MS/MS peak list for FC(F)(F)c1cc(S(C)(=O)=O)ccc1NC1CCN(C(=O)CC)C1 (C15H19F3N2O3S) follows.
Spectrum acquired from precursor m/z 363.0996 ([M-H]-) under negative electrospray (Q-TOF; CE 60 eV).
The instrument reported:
86.062 35 C4H8NO-
114.035 18
133.034 39
134.041 27
159.030 100
167.062 17
170.021 17 C8H3F3N-
175.025 37
222.992 15 C7H4F3NO2S-
228.086 28
256.082 14
284.116 22
Ion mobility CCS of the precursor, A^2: 184.4
